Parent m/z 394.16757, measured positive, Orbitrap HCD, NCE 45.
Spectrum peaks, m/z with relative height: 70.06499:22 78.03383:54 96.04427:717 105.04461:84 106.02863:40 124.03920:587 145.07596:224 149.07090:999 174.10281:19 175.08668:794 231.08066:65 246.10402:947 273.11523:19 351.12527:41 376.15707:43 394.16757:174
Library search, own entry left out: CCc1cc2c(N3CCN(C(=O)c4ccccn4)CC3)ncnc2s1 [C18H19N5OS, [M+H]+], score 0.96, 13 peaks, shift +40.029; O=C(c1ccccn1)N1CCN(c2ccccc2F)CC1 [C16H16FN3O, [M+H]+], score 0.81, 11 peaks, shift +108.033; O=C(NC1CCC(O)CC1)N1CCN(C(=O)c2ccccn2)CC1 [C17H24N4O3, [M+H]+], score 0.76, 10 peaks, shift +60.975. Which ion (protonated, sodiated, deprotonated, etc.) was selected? [M+H]+. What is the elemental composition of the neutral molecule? C21H20FN5O2. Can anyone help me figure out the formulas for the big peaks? 246.10402 C13H13FN3O+; 175.08668 C10H11N2O+; 149.07090 C8H9N2O+; 145.07596 C9H9N2+; 96.04427 C5H6NO+. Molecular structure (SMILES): COc1ccc(-c2ncnc(N3CCN(C(=O)c4ccccn4)CC3)c2F)cc1.
